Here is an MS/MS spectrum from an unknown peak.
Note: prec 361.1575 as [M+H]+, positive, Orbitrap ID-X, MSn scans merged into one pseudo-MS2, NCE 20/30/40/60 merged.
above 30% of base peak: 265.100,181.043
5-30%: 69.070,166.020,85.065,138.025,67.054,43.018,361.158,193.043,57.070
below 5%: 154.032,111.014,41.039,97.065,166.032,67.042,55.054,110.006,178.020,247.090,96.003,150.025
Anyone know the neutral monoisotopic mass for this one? 360.1508. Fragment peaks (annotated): 265.100 C13H17N2O2S+; 193.043 C9H9N2OS+; 181.043 C8H9N2OS+; 85.065 C5H9O+; 69.070 C5H9+; 67.054 C5H7+; 57.070 C4H9+; 43.018 C2H3O+. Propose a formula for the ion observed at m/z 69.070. C5H9+. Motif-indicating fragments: 57.070 = butyl cation. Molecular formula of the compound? C19H24N2O3S. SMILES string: COc1ccc2sc(N(CC3CCCO3)C(=O)C3CCCC3)nc2c1.
